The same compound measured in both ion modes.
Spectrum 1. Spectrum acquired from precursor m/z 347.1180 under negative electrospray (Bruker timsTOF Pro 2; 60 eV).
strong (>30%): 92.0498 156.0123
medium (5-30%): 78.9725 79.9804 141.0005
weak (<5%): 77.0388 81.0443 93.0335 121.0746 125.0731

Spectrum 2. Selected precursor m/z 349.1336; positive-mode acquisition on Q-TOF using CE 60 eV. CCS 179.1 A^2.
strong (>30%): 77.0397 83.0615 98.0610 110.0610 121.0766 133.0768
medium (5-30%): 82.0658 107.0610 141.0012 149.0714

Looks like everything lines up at 348.1253 from 347.1180 as [M-H]-, 348.1263 from 349.1336 as [M+H]+ neutral.
1. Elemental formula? C16H20N4O3S
2. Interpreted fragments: from the [M-H]- precursor, 156.0123 C6H6NO2S-; 141.0005 C6H5O2S-; 92.0498 C6H6N-; 79.9804 H2NO2S-; 78.9725 HNO2S-
3. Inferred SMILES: CN1C(=O)CC(CNS(=O)(=O)c2ccccc2)C1c1nccn1C
